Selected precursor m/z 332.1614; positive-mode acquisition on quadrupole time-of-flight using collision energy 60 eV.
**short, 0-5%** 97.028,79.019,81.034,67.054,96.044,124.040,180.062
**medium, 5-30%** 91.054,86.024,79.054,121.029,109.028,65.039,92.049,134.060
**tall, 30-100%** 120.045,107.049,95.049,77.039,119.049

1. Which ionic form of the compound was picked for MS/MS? [M+H]+
2. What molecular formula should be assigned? C17H21N3O4
3. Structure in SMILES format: Cc1cc(C)n(Cc2ccc(C(=O)NC3(CC(=O)O)CCC3)o2)n1
